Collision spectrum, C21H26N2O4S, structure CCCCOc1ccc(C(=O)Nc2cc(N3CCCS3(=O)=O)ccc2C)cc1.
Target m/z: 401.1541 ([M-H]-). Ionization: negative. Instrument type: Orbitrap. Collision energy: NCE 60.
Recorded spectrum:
41.998 = 4 (CNO-)
63.962 = 33 (O2S-)
93.035 = 24 (C6H5O-)
159.056 = 3 (C9H7N2O-)
208.077 = 14 (C14H10NO-)
224.095 = 3
234.080 = 8
236.072 = 6 (C15H10NO2-)
237.067 = 61 (C14H9N2O2-)
249.067 = 3
251.082 = 100 (C15H11N2O2-)
252.090 = 29 (C15H12N2O2-)
279.114 = 7 (C17H15N2O2-)
291.150 = 2 (C19H19N2O-)
309.160 = 48 (C19H21N2O2-)
